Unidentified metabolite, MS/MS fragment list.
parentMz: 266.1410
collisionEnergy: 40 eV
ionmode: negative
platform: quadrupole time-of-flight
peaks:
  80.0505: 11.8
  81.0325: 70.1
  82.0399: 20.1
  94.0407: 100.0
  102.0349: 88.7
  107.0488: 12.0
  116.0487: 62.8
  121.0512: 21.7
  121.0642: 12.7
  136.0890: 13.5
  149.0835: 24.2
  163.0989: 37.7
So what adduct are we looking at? [M-H]-. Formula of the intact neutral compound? C15H17N5. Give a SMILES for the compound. N#Cc1cccc(CN2CCCCC2c2nnc[nH]2)c1.
